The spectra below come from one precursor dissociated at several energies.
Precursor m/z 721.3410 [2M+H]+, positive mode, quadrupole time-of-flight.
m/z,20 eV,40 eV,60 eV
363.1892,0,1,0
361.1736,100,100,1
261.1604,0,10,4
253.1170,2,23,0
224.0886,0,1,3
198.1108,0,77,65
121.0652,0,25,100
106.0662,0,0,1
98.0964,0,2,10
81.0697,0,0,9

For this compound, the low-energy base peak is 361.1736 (C17H24F3N2O3+) and the high-energy base peak is 121.0652 (C8H9O+).
1. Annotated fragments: 361.1736 C17H24F3N2O3+, 253.1170 C10H16F3N2O2+, 198.1108 C8H15F3NO+, 121.0652 C8H9O+
2. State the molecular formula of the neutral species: C17H23F3N2O3
3. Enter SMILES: COc1ccc(CNC(=O)NC2CCCC(OCC(F)(F)F)C2)cc1
